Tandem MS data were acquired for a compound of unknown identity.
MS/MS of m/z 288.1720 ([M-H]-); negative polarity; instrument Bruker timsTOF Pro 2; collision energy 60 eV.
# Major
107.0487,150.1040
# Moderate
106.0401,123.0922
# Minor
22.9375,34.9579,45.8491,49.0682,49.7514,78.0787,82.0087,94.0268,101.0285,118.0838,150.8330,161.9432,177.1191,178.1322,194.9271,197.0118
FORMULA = C16H23N3O2
SMILES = CCCCc1cc(N2CC(C(=O)O)C(C3CC3)C2)ncn1
